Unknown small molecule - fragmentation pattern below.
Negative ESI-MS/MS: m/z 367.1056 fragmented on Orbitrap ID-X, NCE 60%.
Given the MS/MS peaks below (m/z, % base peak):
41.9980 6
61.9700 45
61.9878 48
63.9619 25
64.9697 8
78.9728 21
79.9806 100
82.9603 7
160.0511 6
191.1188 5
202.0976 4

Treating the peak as [M-H]- leaves a neutral of 367.1056 + 1.0073 = 368.1129 Da.
Elemental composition C13H19F3N4O3S (-0.3 ppm, RDBE 5), picked from 57 formulas within 5 ppm.
Fragment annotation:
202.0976 C11H12N3O-, loss of C2H6F3NO2S
191.1188 C11H15N2O-, loss of C2H3F3N2O2S
79.9806 H2NO2S-, loss of C13H16F3N3O
78.9728 HNO2S-, loss of C13H17F3N3O
64.9697 HO2S-, loss of C13H17F3N4O
63.9619 O2S-, loss of C13H18F3N4O
61.9700 NOS-, loss of C13H18F3N3O2
41.9980 CNO-, loss of C12H18F3N3O2S; cyanate
Explained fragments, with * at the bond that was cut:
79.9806 *S(N)(=O)=O
78.9728 *S(N)(=O)=O
Taken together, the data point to Cc1nn(CC(F)(F)F)cc1C(=O)N1CCCC(CS(N)(=O)=O)C1 (C13H19F3N4O3S).
